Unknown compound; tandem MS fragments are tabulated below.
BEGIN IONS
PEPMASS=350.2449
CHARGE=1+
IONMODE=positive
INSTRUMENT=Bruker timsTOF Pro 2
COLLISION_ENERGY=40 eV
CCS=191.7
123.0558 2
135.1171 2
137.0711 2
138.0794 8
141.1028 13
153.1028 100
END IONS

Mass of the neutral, [M+H]+ basis: 350.2449 - 1.0073 = 349.2376 Da
Filtering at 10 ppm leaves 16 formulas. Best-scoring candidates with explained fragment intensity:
C12H31N9OS +1.1 ppm, 97%
C19H31N3O3 +3.1 ppm, 99%
C14H29F2N7O -7.3 ppm, 98%
C12H28FN9O2 +7.5 ppm, 98%
Fragment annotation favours C19H31N3O3, with a +3.1 ppm error and RDBE of 6.
Fragment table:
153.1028 C8H13N2O+, loss of C11H19NO2
141.1028 C7H13N2O+, loss of C12H19NO2
138.0794 C7H10N2O+, loss of C12H22NO2
Substructure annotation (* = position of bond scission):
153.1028 *Cc1c(CC)nn(C)c1OC
141.1028 *c1c(CC)nn(C)c1OC
138.0794 *c1c(CC)nn(C)c1OC
Spectrum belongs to 3-cyclohexyl-N-[(3-ethyl-5-methoxy-1-methyl-1H-pyrazol-4-yl)methyl]-3-hydroxycyclobutane-1-carboxamide (C19H31N3O3); structure given as CCc1nn(C)c(OC)c1CNC(=O)C1CC(O)(C2CCCCC2)C1.
